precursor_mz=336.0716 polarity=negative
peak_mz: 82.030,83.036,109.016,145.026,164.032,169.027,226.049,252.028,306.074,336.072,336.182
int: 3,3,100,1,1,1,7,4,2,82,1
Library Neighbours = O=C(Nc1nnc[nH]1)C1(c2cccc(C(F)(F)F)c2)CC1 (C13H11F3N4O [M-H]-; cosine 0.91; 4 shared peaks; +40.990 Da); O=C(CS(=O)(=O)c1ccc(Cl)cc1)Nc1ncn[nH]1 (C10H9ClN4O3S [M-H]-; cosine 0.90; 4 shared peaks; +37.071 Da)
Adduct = [M-H]-
Formula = C14H10F3N5O2
Smiles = Cc1onc(-c2ccc(C(F)(F)F)cc2)c1C(=O)Nc1nnc[nH]1
Instrument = Bruker timsTOF Pro 2
Collision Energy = stepped 20/40/60 eV
Ccs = 171.3
